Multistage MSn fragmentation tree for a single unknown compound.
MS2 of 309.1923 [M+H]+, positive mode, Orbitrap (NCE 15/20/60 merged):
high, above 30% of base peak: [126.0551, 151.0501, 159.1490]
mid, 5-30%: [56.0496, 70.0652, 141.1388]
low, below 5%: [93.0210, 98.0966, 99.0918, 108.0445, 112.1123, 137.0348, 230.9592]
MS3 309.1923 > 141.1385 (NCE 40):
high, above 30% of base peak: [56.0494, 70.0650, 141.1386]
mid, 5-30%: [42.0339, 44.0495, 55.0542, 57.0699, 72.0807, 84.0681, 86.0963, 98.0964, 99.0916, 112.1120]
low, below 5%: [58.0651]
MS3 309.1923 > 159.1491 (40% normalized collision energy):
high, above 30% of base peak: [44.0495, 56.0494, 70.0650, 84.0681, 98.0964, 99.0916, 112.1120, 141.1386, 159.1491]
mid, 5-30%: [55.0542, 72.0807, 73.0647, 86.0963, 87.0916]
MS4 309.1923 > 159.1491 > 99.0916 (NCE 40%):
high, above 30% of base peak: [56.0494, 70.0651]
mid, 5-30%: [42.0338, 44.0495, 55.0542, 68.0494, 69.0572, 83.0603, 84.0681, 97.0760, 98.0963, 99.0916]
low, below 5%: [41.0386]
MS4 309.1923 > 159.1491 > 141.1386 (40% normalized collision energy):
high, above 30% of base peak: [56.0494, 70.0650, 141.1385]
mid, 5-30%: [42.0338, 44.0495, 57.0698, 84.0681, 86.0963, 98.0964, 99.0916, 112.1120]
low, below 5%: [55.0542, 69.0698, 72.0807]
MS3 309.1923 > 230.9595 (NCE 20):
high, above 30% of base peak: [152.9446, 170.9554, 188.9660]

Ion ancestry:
C15H25N4O3+ -(C7H8N2O3)-> C8H17N2+
C15H25N4O3+ -(C7H6N2O2)-> C8H19N2O+ -(C3H8O)-> C5H11N2+
C15H25N4O3+ -(C7H6N2O2)-> C8H19N2O+ -(H2O)-> C8H17N2+
Provide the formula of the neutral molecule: C15H24N4O3. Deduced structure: CCC(O)CN1CCN(C(=O)Nc2cccc(OC)n2)CC1.
